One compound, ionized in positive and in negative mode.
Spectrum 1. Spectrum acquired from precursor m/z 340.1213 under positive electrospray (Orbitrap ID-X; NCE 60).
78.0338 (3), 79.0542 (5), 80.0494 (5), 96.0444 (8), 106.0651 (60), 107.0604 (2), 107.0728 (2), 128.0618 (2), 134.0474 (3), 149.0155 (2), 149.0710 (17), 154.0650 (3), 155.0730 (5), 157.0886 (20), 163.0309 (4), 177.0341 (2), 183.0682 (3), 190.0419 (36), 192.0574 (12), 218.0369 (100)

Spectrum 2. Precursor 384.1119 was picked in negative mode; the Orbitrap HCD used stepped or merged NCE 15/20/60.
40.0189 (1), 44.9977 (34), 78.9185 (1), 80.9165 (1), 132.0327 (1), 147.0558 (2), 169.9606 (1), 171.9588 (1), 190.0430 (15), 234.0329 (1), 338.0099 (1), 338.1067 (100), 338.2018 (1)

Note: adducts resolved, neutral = 339.1140 from 340.1213 as [M+H]+, 339.1137 from 384.1119 as [M+HCOO]-.
1. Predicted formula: C19H18ClN3O
2. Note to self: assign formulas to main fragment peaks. from the [M+HCOO]- precursor, 338.1067 C19H17ClN3O-, 190.0430 C11H9ClN-
3. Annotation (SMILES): CC(NC(=O)c1cc(-c2ccc(Cl)cc2)cn1C)c1cccnc1
4. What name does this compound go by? 4-(4-CHLOROPHENYL)-1-METHYL-N-[1-(PYRIDIN-3-YL)ETHYL]-1H-PYRROLE-2-CARBOXAMIDE
